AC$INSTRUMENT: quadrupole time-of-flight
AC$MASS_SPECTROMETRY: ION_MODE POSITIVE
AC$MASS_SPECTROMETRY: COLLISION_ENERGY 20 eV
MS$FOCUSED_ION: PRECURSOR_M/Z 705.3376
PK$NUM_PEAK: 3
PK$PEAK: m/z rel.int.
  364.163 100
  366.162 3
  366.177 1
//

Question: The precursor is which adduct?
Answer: [2M+Na]+
Question: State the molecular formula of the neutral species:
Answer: C19H23N3O3
Question: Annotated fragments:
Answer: 364.163 C19H23N3NaO3+
